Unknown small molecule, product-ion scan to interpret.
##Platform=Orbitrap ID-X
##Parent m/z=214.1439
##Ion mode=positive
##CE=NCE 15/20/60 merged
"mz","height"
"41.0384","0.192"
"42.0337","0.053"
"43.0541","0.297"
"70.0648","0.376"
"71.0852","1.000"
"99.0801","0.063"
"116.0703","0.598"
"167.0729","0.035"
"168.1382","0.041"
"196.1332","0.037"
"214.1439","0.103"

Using [M+H]+, the arithmetic 214.1439 - 1.0073 gives 213.1366 Da for M.
Single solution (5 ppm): C11H19NO3, +0.6 ppm, RDBE 3.
Interpreting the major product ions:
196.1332 C11H18NO2+, loss of water (H2O)
168.1382 C10H18NO+, loss of formic acid (or H2O + CO) (CH2O2)
116.0703 C5H10NO2+, loss of C6H10O
99.0801 C6H11O+, loss of C5H9NO2
71.0852 C5H11+, loss of C6H9NO3
70.0648 C4H8N+, loss of C7H12O3
43.0541 C3H7+, loss of C8H13NO3
42.0337 C2H4N+, loss of C9H16O3
41.0384 C3H5+, loss of C8H15NO3
Parts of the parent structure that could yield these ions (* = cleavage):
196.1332 *C(=O)C1(NC(=O)C(C)C(C)C)CCC1
168.1382 *C1(NC(=O)C(C)C(C)C)CCC1
116.0703 *NC1(C(=O)O)CCC1
99.0801 *C(=O)C(C)C(C)C
So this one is 1-(2,3-dimethylbutanamido)cyclobutane-1-carboxylic acid, C11H19NO3, with SMILES CC(C)C(C)C(=O)NC1(C(=O)O)CCC1.
